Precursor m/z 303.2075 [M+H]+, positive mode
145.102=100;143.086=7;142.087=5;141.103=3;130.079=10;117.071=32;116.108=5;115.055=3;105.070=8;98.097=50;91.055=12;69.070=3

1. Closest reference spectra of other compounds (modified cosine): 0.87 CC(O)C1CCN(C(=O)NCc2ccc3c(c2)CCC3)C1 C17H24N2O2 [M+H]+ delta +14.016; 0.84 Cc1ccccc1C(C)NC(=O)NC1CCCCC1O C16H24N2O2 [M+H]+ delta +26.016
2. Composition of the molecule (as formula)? C18H26N2O2
3. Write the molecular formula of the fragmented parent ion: C18H27N2O2+
4. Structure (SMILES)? C(C)(O)C1CCN(C(=O)NC2CCCCc3ccccc32)C1
5. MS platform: Bruker timsTOF Pro 2
6. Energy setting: 40 eV
7. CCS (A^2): 174.2
